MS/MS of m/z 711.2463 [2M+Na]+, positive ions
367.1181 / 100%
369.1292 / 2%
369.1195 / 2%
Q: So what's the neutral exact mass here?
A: 344.1285
Q: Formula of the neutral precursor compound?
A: C17H17FN4O3
Q: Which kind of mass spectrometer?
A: Bruker timsTOF Pro 2
Q: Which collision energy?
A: 40 eV
Q: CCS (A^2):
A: 247.9
